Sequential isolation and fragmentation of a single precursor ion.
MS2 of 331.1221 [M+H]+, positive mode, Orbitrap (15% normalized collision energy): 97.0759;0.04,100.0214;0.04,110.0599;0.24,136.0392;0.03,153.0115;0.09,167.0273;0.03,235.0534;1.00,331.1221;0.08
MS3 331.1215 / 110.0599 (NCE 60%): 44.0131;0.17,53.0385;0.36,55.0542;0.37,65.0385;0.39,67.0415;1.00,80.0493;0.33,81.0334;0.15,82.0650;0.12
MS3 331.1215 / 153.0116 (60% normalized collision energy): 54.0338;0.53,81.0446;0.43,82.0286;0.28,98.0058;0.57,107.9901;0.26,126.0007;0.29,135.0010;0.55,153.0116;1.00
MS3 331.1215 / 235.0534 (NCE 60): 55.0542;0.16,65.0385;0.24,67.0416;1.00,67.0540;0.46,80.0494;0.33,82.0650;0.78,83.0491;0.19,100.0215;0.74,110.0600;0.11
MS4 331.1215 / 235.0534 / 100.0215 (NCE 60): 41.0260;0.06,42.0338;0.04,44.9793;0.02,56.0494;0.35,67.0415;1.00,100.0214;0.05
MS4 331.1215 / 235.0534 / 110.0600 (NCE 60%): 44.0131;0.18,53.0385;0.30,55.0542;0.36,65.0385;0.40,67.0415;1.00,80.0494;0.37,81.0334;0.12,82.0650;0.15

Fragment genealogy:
C16H19N4O2S+, minus C10H11N3OS gives C6H8NO+
C16H19N4O2S+, minus C10H14N2O gives C6H5N2OS+
C16H19N4O2S+, minus C5H8N2 gives C11H11N2O2S+, minus C7H5NO2 gives C4H6NS+
C16H19N4O2S+, minus C5H8N2 gives C11H11N2O2S+, minus C5H3NOS gives C6H8NO+
FORMULA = C16H18N4O2S
SMILES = Cc1cc(C)n(C(CNC(=O)Nc2cccs2)c2ccco2)n1
